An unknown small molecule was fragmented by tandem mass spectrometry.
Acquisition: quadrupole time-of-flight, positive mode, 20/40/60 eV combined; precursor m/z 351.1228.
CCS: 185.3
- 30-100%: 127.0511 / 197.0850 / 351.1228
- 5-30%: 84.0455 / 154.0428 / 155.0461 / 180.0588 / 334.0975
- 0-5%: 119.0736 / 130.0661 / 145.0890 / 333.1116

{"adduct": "[M+H]+", "neutral_mass": "350.1146", "precursor_ion": "C16H20ClN4O3+", "fragments": "197.0850 C10H14ClN2+, 180.0588 C10H11ClN+, 154.0428 C8H9ClN+, 127.0511 C5H7N2O2+, 84.0455 C4H6NO+", "formula": "C16H19ClN4O3", "rdbe": "9", "smiles": "O=C1CCN(CC(=O)N2CCNCC2c2cccc(Cl)c2)C(=O)N1"}
